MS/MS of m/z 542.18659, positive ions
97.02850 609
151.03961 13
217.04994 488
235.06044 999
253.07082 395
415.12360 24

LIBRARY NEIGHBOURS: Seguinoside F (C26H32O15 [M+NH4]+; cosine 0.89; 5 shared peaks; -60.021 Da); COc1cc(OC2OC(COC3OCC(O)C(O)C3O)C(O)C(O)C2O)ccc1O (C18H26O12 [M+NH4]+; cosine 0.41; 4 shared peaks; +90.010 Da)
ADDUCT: [M+NH4]+
FORMULA: C24H28O13
FRAGMENTS: 253.07082 C12H13O6+, 235.06044 C12H11O5+, 217.04994 C12H9O4+, 97.02850 C5H5O2+
SMILES: C(O)C1OC(Oc2ccc(O)cc2)C(OC2OCC(O)(COC(=O)c3ccc(O)cc3)C2O)C(O)C1O
INSTRUMENT: Orbitrap ID-X
COLLISION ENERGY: NCE 15
